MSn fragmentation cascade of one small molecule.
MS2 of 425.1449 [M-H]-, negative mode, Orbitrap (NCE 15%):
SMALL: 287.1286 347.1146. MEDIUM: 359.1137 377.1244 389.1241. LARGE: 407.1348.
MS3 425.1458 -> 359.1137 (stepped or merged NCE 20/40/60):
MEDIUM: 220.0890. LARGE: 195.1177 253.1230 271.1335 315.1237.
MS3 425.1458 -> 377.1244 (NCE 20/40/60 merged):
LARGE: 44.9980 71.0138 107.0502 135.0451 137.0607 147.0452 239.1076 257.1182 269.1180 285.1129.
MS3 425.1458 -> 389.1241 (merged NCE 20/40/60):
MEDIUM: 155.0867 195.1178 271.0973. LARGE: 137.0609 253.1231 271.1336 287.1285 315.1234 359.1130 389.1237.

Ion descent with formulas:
C20H25O10- -(CH6O3)-> C19H19O7-
C20H25O10- -(CH4O2)-> C19H21O8-
C20H25O10- -(H4O2)-> C20H21O8-
Give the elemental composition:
C20H26O10
Assigned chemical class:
Lipids and lipid-like molecules > Prenol lipids
What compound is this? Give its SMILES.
CC1=CC(=O)C(O)C2(C)C1CC1OC(=O)C(O)C3(O)C4(CO)OCC13C2C(O)C4O
Name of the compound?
yadanziolide A
Source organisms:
Brucea javanica, Brucea mollis
